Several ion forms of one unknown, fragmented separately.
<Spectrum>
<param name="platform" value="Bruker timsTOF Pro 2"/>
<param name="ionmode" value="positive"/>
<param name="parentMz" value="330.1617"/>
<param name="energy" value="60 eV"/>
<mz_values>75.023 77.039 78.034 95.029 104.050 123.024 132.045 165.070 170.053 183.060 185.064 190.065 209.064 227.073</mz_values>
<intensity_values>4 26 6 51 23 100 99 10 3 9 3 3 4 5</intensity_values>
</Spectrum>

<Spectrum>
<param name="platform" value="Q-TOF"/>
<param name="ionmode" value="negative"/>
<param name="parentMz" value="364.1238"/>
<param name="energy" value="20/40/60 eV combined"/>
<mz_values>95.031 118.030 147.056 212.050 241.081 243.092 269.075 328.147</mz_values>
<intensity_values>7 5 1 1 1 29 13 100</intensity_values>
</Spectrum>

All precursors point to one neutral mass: 329.1544 from 330.1617 as [M+H]+, 329.1544 from 364.1238 as [M+Cl]-.
formula	C18H20FN3O2
fragments	from the [M+Cl]- precursor, 328.147 C18H19FN3O2-; 118.030 C7H4NO-; 95.031 C6H4F-
smiles	CC(C)NC(=O)NCc1cccc(NC(=O)c2ccc(F)cc2)c1
name	4-fluoro-N-[3-({[(propan-2-yl)carbamoyl]amino}methyl)phenyl]benzamide
